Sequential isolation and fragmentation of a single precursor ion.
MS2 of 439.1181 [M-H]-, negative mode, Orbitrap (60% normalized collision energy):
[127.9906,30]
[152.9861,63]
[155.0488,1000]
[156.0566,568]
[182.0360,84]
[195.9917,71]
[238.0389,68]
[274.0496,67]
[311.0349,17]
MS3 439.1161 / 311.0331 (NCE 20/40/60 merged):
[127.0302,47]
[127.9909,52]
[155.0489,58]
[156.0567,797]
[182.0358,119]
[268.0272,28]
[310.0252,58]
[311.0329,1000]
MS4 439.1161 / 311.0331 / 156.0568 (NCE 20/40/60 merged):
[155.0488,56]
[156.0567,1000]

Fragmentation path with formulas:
C22H20ClN4O4-, minus C7H12O2 gives C15H8ClN4O2-, minus C6H2ClNO2 gives C9H6N3-
Deduce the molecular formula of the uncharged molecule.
C22H21ClN4O4
What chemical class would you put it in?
Organoheterocyclic compounds > Indoles and derivatives > N-alkylindoles
Annotated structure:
CC(C)Oc1ncc(-c2nc(-c3cccc4c3ccn4CCCC(=O)O)no2)cc1Cl
